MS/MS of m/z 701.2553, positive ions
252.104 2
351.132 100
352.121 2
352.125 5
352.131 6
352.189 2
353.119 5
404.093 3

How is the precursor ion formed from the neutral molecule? [2M+H]+. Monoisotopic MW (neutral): 350.1242. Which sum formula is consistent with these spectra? C18H17F3N2O2. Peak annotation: 351.132 C18H18F3N2O2+. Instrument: Bruker timsTOF Pro 2. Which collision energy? 40 eV. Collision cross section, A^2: 266.0.
